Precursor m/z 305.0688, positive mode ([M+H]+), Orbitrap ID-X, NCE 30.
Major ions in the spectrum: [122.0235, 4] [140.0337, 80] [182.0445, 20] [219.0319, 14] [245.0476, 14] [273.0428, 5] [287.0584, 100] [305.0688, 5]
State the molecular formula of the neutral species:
C15H13ClN2O3
SMILES:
c1cc(NC(=O)c2cccc(C(=O)OC)n2)cc(Cl)c1C
